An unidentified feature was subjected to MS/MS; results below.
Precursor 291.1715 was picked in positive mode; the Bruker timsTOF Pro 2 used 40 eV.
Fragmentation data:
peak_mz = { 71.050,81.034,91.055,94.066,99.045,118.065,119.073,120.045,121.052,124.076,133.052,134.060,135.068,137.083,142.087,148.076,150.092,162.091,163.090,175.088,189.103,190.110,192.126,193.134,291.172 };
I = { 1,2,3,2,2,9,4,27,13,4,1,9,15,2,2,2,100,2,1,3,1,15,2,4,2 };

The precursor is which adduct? [M+H]+. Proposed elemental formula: C16H22N2O3. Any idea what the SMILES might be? COc1ccccc1N1CCN(CC2CC2C(=O)O)CC1.
